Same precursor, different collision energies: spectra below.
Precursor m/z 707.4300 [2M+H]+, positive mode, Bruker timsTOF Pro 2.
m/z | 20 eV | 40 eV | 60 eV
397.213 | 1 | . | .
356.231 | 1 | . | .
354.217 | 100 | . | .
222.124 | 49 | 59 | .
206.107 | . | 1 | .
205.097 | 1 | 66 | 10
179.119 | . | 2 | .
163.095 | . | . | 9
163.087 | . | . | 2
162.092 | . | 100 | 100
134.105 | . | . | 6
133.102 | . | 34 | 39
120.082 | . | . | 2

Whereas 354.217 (C21H28N3O2+) is the most intense fragment under gentle conditions, 162.092 (C10H12NO+) prevails under harsh ones.
Q: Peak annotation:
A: 354.217 C21H28N3O2+, 222.124 C11H16N3O2+, 205.097 C11H13N2O2+, 162.092 C10H12NO+, 133.102 C10H13+
Q: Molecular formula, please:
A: C21H27N3O2
Q: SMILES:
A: CC(=O)Nc1cccc(C(C)NC(=O)NC(C)c2cc(C)ccc2C)c1
